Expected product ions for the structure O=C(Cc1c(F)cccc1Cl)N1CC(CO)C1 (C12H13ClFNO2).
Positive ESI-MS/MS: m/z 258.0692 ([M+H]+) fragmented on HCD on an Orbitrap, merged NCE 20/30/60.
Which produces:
peaks <- data.frame(mz = c(70.065, 71.049, 88.075, 143.006, 200.027, 258.069),
  RelativeIntensity = c(6, 3, 43, 100, 2, 79),
  assignment = c("C4H8N+", "C4H7O+", "C4H10NO+", "C7H5ClF+", "C9H8ClFNO+", "C12H14ClFNO2+"))
